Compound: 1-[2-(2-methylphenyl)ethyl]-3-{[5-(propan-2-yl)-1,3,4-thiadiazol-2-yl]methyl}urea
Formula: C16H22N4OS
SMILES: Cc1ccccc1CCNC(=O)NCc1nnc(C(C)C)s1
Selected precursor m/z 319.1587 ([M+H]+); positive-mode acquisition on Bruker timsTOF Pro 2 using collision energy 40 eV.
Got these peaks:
77.039, 4% (C6H5+) | 79.055, 8% (C6H7+) | 85.011, 2% | 113.042, 5% | 119.086, 9% (C9H11+) | 129.049, 100% (C5H9N2S+)
141.049, 6% (C6H9N2S+) | 158.075, 12% (C6H12N3S+) | 184.054, 5% (C7H10N3OS+)
CCS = 172.8
